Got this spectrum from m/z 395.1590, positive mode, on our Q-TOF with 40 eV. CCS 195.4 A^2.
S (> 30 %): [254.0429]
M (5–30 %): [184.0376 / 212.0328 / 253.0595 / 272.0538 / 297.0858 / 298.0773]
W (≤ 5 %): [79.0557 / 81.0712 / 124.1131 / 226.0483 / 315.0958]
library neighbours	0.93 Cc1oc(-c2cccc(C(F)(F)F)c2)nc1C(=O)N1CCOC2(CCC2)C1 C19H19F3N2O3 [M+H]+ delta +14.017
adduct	[M+H]+
formula	C20H21F3N2O3
precursor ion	C20H22F3N2O3+
smiles	Cc1oc(-c2cccc(C(F)(F)F)c2)nc1C(=O)N1CCOC2(CCCC2)C1
